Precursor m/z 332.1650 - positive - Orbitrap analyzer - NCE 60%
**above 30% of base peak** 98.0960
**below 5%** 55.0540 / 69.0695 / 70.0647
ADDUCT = [M+H]+
NEUTRAL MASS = 331.1579
CANDIDATE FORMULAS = C15H21N7S (-0.6 ppm), C16H27Cl2N3 (-1.4 ppm), C14H25F4NOS (-4.8 ppm); 22 CHNOPSFCl formulas within 5 ppm
FORMULA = C15H21N7S
SMILES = CC(C)c1cc(-c2nn3c(CN4CCCCC4)nnc3s2)n[nH]1
